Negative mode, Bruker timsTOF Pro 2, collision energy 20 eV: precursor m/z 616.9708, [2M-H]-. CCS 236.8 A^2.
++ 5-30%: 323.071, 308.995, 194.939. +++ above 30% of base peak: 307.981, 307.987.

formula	C10H12ClNO4S2
fragments	307.981 C10H11ClNO4S2-
